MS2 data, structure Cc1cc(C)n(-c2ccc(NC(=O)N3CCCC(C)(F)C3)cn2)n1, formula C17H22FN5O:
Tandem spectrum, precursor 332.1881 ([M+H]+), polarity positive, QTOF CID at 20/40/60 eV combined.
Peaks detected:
m/z 119.025 -- 61 | 171.056 -- 73 | 172.063 -- 112 | 174.067 -- 72 | 215.094 -- 1000 | 332.189 -- 357.
